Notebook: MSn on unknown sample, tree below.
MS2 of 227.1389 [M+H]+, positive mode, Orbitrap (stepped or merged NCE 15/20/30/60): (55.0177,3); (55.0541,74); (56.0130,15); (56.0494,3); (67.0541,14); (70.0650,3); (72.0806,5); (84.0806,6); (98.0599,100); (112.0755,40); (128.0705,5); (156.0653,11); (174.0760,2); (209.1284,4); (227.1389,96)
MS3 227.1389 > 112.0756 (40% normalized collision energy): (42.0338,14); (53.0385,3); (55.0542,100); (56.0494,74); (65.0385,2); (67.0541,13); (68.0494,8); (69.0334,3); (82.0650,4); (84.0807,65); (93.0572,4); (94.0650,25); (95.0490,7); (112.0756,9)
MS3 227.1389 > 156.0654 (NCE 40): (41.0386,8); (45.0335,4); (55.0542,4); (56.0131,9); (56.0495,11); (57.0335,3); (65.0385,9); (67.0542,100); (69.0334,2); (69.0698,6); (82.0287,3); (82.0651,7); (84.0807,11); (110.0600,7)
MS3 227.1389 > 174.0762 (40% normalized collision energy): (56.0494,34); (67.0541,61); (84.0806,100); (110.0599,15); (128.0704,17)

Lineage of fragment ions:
C11H19N2O3+ -(C5H9NO2)-> C6H10NO+
C11H19N2O3+ -(C4H9N)-> C7H10NO3+
1. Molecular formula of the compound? C11H18N2O3
2. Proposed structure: O=C(O)C1CCN(C(=O)N2CCCC2)CC1
